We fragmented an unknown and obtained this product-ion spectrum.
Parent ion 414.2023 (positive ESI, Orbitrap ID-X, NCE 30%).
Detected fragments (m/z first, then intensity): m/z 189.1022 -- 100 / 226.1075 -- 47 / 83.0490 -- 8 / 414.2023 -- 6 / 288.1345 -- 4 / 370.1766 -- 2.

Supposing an [M+H]+ ion, M works out to 414.2023 - 1.0073 = 413.1950 Da.
Formula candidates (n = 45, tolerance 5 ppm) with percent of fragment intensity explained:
C22H27N3O5 -0.1 ppm, 100%
C20H29F2N3O2S +0.4 ppm, 100%
C15H27N9O3S -1.8 ppm, 100%
C16H28N7O4P +2.4 ppm, 100%
C15H24FN9O4 +3.6 ppm, 100%
Parsimony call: C22H27N3O5 (-0.1 ppm, RDBE 11) beats C15H27N9O3S, which covers the fragments equally but needs more heteroatom kinds.
Here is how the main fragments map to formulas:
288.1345 C15H18N3O3+, loss of C7H10O2
226.1075 C11H16NO4+, loss of C11H12N2O
189.1022 C11H13N2O+, loss of C11H15NO4
83.0490 C5H7O+, loss of C17H21N3O4
Interpreted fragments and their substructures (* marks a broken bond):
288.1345 *N(*)C(=O)C1CC(=O)N(c2ccc3c(c2)CCN3C(C)=O)C1
226.1075 *C(=O)CC(*)C(=O)N1CCC2(CC1)OCCO2
189.1022 *CN(*)c1ccc2c(c1)CCN2C(C)=O
Which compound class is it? Organoheterocyclic compounds / Azaspirodecane derivatives
Compound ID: 1-(1-ACETYL-2,3-DIHYDRO-1H-INDOL-5-YL)-4-{1,4-DIOXA-8-AZASPIRO[4.5]DECANE-8-CARBONYL}PYRROLIDIN-2-ONE; molecular formula C22H27N3O5; SMILES CC(=O)N1CCc2cc(N3CC(C(=O)N4CCC5(CC4)OCCO5)CC3=O)ccc21
